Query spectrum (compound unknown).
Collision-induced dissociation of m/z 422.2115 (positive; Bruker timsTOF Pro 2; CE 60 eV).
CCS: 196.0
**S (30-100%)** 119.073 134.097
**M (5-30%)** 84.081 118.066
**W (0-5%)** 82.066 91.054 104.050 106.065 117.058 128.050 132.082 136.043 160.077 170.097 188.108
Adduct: [M+H]+
Formula: C21H31N3O4S
Smiles: CCCS(=O)(=O)N1CCC(NC(=O)C2CC(=O)N(c3ccccc3CC)C2)CC1
